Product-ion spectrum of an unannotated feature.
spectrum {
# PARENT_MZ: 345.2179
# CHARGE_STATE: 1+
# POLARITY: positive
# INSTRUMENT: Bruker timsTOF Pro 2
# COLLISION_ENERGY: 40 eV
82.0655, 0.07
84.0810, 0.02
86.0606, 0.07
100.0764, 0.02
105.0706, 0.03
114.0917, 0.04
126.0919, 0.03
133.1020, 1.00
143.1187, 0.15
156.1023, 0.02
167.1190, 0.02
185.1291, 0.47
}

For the [M+H]+ case the neutral comes to 345.2179 - 1.0073 = 344.2106 Da.
Considering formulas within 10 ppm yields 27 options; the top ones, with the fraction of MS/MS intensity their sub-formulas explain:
C17H29FN2O4 -1.5 ppm, 100%
C20H28N2O3 +1.8 ppm, 100%
C14H29N6O2P +4.8 ppm, 100%
C13H25FN8O2 +6.3 ppm, 100%
C17H32N2O3S -8.0 ppm, 100%
Candidate C20H28N2O3 preferred (+1.8 ppm, RDBE 8); candidates such as C17H29FN2O4 achieve the same coverage only with more heteroatom kinds.
Fragment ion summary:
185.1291 C9H17N2O2+, loss of C11H12O
143.1187 C7H15N2O+, loss of C13H14O2
133.1020 C10H13+, loss of C10H16N2O3
126.0919 C7H12NO+, loss of C13H17NO2
114.0917 C6H12NO+, loss of C14H17NO2
105.0706 C8H9+, loss of C12H20N2O3
86.0606 C4H8NO+, loss of C16H21NO2
82.0655 C5H8N+, loss of C15H21NO3
Fragment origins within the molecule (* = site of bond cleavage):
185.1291 *N1CCC2OCCN(C(C)=O)C2C1
143.1187 *N1CCC2OCCN(*)C2C1
133.1020 *Cc1c(C)cc(C)cc1C
86.0606 *CCN(*)C(C)=O
What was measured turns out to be CC(=O)N1CCOC2CCN(C(=O)Cc3c(C)cc(C)cc3C)CC21, i.e. C20H28N2O3.
